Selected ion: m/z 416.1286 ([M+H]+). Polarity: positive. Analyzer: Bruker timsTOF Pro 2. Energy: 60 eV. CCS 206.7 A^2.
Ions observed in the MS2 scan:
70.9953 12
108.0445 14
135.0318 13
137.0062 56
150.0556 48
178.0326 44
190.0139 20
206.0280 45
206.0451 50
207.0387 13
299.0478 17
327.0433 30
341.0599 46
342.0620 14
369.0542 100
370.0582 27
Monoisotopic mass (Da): 415.1202
Top-ranked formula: C20H21N3O5S
What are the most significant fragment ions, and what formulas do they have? 369.0542 C18H13N2O5S+; 206.0451 C10H8NO4+; 150.0556 C8H8NO2+
Structure, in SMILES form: CNC(=O)c1cc(OC)c(OC)cc1NC(=O)c1sc(-c2ccc(C)o2)nc1C
Q: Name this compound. N-[4,5-dimethoxy-2-(methylcarbamoyl)phenyl]-4-methyl-2-(5-methylfuran-2-yl)-1,3-thiazole-5-carboxamide
